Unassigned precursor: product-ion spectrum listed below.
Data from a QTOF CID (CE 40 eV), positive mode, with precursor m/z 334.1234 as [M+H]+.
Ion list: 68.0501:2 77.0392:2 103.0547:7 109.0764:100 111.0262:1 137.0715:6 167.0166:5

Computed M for [M+H]+: 334.1234 - 1.0073 = 333.1161
There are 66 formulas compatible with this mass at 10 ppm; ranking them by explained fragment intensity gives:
C11H14F3N7O2 0.0 ppm, 100%
C12H19N3O8 -3.3 ppm, 100%
C16H19N3O3S +4.2 ppm, 100%
On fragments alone C16H19N3O3S and C12H19N3O8 are a draw. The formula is C16H19N3O3S (+4.2 ppm, RDBE 9).
Taking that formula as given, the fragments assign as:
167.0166 C8H7O2S+, loss of C8H13N3O
137.0715 C7H9N2O+, loss of C9H11NO2S
109.0764 C6H9N2+, loss of C10H11NO3S
103.0547 C8H7+, loss of C8H13N3O3S
Interpreted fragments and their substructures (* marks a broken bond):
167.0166 *C1CS(=O)(=O)c2ccccc21
137.0715 *C(=O)Cc1c(C)n[nH]c1C
109.0764 *Cc1c(C)n[nH]c1C
The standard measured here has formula C16H19N3O3S and structure C(C(=O)N(C)C1CS(=O)(=O)c2ccccc21)c1c(C)n[nH]c1C.
